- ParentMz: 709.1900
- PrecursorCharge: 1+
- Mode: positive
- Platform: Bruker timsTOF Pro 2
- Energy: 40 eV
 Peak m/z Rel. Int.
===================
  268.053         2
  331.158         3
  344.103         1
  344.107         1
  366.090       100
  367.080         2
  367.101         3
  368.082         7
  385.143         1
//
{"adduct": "[2M+Na]+", "formula": "C14H18FN3O4S"}
